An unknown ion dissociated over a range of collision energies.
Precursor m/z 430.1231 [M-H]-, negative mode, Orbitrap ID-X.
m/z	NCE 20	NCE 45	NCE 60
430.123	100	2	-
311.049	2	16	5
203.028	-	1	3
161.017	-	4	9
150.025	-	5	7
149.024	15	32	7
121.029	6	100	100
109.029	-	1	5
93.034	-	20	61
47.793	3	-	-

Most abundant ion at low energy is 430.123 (C24H20N3O3S-); at high energy it is 121.029 (C7H5O2-).
Give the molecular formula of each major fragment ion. 311.049 C16H11N2O3S-; 149.024 C8H5O3-; 121.029 C7H5O2-; 93.034 C6H5O-. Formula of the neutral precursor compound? C24H21N3O3S. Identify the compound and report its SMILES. c12c(sc(NC(=O)C3COc4ccccc4O3)c1C#N)CN(Cc1ccccc1)CC2.
